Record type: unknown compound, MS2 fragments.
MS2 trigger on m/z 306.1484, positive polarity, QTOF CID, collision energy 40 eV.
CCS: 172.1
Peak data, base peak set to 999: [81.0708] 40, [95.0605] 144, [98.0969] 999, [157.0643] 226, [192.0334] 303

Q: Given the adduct [M+H]+, what is the neutral mass? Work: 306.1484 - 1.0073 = 305.1411 Da.
Elemental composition C15H20ClN5 (+1.3 ppm, RDBE 8), picked from 29 formulas within 10 ppm.
Product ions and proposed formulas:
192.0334 C9H7ClN3+, loss of C6H14N2
157.0643 C9H7N3+, loss of C6H14ClN2
98.0969 C6H12N+, loss of C9H9ClN4
95.0605 C5H7N2+, loss of C10H14ClN3
81.0708 C6H9+, loss of C9H12ClN5
The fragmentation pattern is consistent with c1c(Cl)ccc(CNC2CCNC(C)C2)c1-n1cncn1, formula C15H20ClN5.
